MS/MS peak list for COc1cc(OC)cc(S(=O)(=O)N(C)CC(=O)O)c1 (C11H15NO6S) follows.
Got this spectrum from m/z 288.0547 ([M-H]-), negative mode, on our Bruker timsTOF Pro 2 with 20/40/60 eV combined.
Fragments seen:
122.0378 (26%) / 137.0611 (24%) / 153.0560 (2%) / 201.0229 (100%) / 230.0484 (3%) / 288.0555 (13%)
CCS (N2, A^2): 163.3
